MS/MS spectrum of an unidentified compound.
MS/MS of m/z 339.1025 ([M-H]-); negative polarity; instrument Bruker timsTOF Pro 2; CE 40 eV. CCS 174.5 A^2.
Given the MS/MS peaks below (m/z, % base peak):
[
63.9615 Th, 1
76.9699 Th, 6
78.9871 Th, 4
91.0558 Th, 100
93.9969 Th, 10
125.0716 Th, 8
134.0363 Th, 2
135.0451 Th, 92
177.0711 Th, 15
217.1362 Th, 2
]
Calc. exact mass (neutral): 340.1093. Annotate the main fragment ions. 135.0451 C8H7O2-; 125.0716 C6H9N2O-; 93.9969 CH4NO2S-; 91.0558 C7H7-; 76.9699 CHO2S-. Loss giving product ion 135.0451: C7H12N2O3S. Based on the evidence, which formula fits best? C15H20N2O5S. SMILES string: N1(S(C)(=O)=O)CCCC1CNC(=O)Cc1ccc(C(=O)O)cc1.
